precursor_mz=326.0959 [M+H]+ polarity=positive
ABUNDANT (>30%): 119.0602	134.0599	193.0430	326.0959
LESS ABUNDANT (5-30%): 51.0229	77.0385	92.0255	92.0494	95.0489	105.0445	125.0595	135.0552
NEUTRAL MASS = 325.0885
FORMULA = C17H15N3O2S
FRAGMENTS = 193.0430 C9H9N2OS+, 134.0599 C8H8NO+, 119.0602 C7H7N2+, 95.0489 C6H7O+, 77.0385 C6H5+
GROUPS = lactam; methoxy; thioether; benzene ring
SMILES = COc1ccc(C=NN=C2SCC(=O)N2c2ccccc2)cc1
INSTRUMENT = Orbitrap ID-X, MSn scans merged into one pseudo-MS2
COLLISION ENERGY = merged NCE 20/30/40/60
